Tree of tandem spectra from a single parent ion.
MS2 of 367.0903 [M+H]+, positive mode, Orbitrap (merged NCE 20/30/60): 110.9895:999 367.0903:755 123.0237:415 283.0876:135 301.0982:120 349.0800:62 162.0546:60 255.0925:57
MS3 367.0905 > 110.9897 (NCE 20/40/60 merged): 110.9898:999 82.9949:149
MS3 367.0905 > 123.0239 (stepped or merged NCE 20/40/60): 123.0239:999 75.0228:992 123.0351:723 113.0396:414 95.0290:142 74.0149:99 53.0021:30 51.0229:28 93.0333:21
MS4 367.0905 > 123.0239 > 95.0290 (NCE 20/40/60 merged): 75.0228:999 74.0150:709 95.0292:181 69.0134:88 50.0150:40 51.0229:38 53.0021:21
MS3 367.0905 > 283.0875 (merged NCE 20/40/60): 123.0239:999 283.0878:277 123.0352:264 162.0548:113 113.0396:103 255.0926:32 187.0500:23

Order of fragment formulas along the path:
C20H16FN2O2S+ -(C15H13FN2O)-> C5H3OS+
C20H16FN2O2S+ -(C13H12N2OS)-> C7H4FO+ -(CO)-> C6H4F+
C20H16FN2O2S+ -(C4H4S)-> C16H12FN2O2+
Formula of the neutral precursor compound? C20H15FN2O2S. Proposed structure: O=C(Nc1ccc2c(c1)N(C(=O)c1cccs1)CC2)c1ccc(F)cc1.
